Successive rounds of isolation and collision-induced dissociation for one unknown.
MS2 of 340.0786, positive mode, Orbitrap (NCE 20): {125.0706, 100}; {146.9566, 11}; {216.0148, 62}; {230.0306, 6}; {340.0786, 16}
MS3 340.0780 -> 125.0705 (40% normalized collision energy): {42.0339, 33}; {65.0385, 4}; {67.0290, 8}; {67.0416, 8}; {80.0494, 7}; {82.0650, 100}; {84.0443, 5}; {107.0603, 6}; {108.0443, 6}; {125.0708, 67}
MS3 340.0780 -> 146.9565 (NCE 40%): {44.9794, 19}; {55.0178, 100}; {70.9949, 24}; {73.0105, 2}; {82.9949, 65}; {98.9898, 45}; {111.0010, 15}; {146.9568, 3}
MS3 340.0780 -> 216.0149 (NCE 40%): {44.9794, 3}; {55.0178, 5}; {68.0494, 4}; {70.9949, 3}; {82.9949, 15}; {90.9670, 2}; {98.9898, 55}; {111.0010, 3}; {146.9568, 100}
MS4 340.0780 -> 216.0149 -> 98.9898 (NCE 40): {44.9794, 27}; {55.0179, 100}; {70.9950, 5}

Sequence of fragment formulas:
C14H18N3O3S2+ -(C8H9NO2S2)-> C6H9N2O+
C14H18N3O3S2+ -(C10H15N3O)-> C4H3O2S2+
C14H18N3O3S2+ -(C6H8N2O)-> C8H10NO2S2+
adduct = [M+H]+
formula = C14H17N3O3S2
smiles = Cc1cc(C)nc(OC2CCN(S(=O)(=O)c3cccs3)C2)n1
